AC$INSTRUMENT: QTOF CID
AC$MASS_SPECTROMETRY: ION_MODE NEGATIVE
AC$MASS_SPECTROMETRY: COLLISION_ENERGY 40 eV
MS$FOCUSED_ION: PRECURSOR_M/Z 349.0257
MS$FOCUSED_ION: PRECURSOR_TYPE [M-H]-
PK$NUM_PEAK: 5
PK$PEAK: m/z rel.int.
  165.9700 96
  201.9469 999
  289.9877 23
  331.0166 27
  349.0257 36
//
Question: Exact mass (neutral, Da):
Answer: 350.0337
Question: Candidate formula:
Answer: C15H12Cl2N4O2
Question: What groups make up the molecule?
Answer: amide, phenol, benzene ring, pyridine, pyrazole, aryl chloride
Question: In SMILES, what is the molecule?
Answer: Cc1nn(C)c2ncc(C(=O)Nc3cc(Cl)c(Cl)cc3O)cc12
